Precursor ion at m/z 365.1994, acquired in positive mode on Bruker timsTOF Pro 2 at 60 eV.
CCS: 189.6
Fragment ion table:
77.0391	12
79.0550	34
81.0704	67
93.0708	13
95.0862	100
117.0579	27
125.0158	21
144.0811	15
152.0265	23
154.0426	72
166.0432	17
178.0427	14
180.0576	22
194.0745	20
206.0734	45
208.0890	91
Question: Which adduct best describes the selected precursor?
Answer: [M+H]+
Question: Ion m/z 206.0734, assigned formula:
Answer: C12H13ClN+
Question: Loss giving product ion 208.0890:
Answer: C8H15NO2
Question: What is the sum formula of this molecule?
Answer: C20H29ClN2O2
Question: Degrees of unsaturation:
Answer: 7
Question: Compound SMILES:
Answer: Cc1ccc(Cl)cc1N1CCC(CNC(=O)CC2CCCCC2O)C1
